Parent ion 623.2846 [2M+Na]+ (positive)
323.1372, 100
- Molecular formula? C17H20N2O3
- What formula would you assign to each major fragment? 323.1372 C17H20N2NaO3+
- MS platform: Bruker timsTOF Pro 2
- Which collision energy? 40 eV
- CCS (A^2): 247.8
